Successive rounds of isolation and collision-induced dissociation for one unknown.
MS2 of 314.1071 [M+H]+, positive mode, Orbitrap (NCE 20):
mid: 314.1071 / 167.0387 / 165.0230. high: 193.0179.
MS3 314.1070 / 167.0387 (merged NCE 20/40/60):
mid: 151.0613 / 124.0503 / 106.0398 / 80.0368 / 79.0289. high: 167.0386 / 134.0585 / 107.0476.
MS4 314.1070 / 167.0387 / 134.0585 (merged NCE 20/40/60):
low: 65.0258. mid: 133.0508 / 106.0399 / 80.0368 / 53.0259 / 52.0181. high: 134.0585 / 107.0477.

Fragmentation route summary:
C15H16N5OS+, minus C9H9NO gives C6H7N4S+, minus HS gives C6H6N4+
1. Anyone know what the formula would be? C15H15N5OS
2. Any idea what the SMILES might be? Cc1cccc(C)c1NC(=O)CSc1ncnc2nc[nH]c12
